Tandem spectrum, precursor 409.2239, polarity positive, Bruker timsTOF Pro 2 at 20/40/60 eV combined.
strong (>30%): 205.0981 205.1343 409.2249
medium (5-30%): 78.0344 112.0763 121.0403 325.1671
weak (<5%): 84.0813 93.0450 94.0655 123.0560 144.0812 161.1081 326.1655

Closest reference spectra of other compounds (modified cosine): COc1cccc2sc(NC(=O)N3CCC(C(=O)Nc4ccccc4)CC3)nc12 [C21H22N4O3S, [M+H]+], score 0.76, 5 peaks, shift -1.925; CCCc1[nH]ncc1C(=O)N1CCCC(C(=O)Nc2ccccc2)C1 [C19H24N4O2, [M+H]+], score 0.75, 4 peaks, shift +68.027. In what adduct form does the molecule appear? [M+H]+. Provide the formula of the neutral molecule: C23H28N4O3. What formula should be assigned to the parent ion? C23H29N4O3+. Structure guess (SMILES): CC(C)(C)C(=O)Nc1ccncc1C(=O)N1CCC(C(=O)Nc2ccccc2)CC1.
